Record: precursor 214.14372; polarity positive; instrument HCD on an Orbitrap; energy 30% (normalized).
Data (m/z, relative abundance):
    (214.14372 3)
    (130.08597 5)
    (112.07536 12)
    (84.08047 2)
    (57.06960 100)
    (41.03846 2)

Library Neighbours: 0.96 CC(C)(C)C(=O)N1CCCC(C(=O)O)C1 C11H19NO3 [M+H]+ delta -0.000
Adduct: [M+H]+
Formula: C11H19NO3
Smiles: CC(C)(C)C(=O)N1CCC(C(=O)O)CC1
